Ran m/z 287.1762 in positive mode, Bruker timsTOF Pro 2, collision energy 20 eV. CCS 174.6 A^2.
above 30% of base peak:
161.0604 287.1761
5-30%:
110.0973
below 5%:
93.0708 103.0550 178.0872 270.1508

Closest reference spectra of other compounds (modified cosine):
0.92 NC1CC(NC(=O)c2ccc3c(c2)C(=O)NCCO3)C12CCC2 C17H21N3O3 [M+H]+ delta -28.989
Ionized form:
[M+H]+
What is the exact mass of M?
286.1681
Formula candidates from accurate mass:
C9H24ClFN6O (+1.8 ppm), C17H22N2O2 (+2.8 ppm), C15H27O3P (-3.0 ppm), C7H23FN8OS (-3.6 ppm), C7H20F2N8O2 (+4.2 ppm); 17 CHNOPSFCl formulas within 10 ppm
Assigned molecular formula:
C17H22N2O2
Structural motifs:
amide, primary amine, benzene ring
What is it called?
N-{3-aminospiro[3.3]heptan-1-yl}-3,4-dihydro-1H-2-benzopyran-5-carboxamide
Proposed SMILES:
NC1CC(NC(=O)c2cccc3c2CCOC3)C12CCC2
